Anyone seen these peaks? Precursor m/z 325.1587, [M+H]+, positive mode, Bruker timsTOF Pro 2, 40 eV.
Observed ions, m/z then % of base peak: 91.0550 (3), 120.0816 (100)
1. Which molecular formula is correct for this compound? C16H24N2O3S
2. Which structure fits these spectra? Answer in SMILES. Cc1ccccc1N(CC(=O)N(C)C1CCCC1)S(C)(=O)=O
